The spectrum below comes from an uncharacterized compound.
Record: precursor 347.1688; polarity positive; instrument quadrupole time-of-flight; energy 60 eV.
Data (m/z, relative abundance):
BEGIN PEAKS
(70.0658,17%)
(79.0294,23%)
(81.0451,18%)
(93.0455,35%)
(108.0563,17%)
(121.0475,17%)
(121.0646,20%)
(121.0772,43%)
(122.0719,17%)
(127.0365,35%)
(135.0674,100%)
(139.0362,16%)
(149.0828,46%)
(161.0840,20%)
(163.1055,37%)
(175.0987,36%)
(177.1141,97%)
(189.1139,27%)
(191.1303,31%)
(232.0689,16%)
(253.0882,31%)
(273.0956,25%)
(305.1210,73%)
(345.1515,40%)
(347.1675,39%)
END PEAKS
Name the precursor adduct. [M+H]+
Assigned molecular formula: C18H20F2N4O
Give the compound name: 2-(2,4-difluorophenyl)-4-[6-(pyrrolidin-1-yl)pyrimidin-4-yl]morpholine
Molecular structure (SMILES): c1(F)ccc(C2CN(c3cc(N4CCCC4)ncn3)CCO2)c(F)c1
